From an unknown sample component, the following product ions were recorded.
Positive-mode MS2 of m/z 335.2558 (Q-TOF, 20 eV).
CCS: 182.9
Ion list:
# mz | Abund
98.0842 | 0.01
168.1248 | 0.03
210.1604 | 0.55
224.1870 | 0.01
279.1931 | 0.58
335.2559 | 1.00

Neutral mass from [M+H]+: 335.2558 - 1.0073 = 334.2485 Da.
13 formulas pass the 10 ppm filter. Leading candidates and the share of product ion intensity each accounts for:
C19H33F3O +0.5 ppm, 95%
C17H30N6O +1.2 ppm, 100%
C21H34O3 -6.8 ppm, 95%
The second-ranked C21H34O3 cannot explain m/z 168.1248, whereas C17H30N6O assigns it as C7H14N5+.
On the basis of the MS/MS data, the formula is C17H30N6O (+1.2 ppm; 6 rings and double bonds).
Which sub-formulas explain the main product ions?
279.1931 C13H23N6O+, loss of butene (C4H8)
210.1604 C11H20N3O+, loss of C6H11N3
168.1248 C7H14N5+, loss of C10H17NO
Fragment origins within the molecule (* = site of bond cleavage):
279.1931 *n1ncnc1CN1CCN(C2CCCCNC2=O)CC1
210.1604 *CN1CCN(C2CCCCNC2=O)CC1
168.1248 *N1CCN(Cc2ncnn2*)CC1
Output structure CC(C)(C)n1ncnc1CN1CCN(C2CCCCNC2=O)CC1, formula C17H30N6O.
